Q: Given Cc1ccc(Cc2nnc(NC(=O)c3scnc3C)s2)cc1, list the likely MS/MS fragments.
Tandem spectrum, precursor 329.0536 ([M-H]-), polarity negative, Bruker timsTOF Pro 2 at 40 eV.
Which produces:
• 70.996 : 94
• 98.007 : 211 = C4H4NS-
• 166.008 : 999
CCS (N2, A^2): 184.6
